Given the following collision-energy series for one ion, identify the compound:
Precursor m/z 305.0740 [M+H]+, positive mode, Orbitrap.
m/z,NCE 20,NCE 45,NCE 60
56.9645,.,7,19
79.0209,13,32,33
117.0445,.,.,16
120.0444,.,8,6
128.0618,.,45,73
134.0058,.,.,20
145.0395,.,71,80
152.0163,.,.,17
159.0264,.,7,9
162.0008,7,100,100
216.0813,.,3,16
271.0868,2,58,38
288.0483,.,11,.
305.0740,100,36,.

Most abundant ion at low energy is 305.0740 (C18H13N2OS+); at high energy it is 162.0008 (C8H4NOS+).
Question: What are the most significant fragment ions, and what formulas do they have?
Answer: 288.0483 C18H10NOS+; 271.0868 C18H11N2O+; 162.0008 C8H4NOS+; 145.0395 C8H5N2O+; 128.0618 C10H8+; 117.0445 C7H5N2+
Question: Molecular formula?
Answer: C18H12N2OS
Question: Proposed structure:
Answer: O=c1c2ccccc2nc(S)n1-c1cccc2ccccc12
